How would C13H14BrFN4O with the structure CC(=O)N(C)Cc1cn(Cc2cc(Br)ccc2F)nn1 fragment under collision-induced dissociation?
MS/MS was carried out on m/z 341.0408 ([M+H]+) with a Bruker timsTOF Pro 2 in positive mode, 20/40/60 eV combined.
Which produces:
161.064 (100)
186.956 (89) (C7H5BrF+)
299.031 (52) (C11H13BrFN4+)
108.037 (46) (C7H5F+)
133.045 (33)
199.951 (31)
Collision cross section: 169.5
